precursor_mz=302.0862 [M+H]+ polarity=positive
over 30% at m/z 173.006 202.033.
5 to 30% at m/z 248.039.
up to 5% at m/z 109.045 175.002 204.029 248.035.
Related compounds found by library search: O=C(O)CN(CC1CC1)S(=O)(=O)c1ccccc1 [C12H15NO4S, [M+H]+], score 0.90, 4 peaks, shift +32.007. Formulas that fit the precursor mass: C13H16FNO4S (+1.7 ppm), C7H17FN5O3PS (+5.1 ppm), C14H17F2NS2 (+6.2 ppm); 43 CHNOPSFCl formulas within 10 ppm. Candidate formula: C13H16FNO4S. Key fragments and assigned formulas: 248.039 C9H11FNO4S+, 202.033 C8H9FNO2S+, 173.006 C7H6FO2S+, 109.045 C7H6F+. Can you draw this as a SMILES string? Cc1ccc(F)cc1S(=O)(=O)N(CC(=O)O)CC1CC1. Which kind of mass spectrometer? Bruker timsTOF Pro 2. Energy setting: 20 eV. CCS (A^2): 163.1.
